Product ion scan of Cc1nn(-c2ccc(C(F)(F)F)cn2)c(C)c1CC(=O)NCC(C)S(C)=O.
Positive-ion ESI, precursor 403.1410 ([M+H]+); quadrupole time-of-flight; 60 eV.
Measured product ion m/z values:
146.023	16
187.049	8
199.049	36
212.057	13
213.064	89
227.080	19
237.064	28	C12H8F3N2+
254.091	100	C12H11F3N3+
Collision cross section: 191.8
